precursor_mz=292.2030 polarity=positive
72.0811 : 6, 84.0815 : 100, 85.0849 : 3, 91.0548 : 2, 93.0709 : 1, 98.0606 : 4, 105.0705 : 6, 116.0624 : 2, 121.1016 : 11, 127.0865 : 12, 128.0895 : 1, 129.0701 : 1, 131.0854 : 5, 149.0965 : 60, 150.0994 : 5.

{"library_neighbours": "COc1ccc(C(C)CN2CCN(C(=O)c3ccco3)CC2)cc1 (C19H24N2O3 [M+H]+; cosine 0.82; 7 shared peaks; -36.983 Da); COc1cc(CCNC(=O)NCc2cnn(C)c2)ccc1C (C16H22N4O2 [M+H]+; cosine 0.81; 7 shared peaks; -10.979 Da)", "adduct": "[M+H]+", "candidate_formulas": "C13H26FN3O3 (-0.3 ppm), C9H25N9S (+1.2 ppm), C14H30NO3P (-2.1 ppm), C16H25N3O2 (+3.6 ppm); 9 CHNOPSFCl formulas within 10 ppm", "formula": "C16H25N3O2", "smiles": "Cc1cc(CCNC(=O)NCCC2(N)CC2)cc(C)c1O", "instrument": "Bruker timsTOF Pro 2", "collision_energy": "40 eV", "ccs": "165.6"}
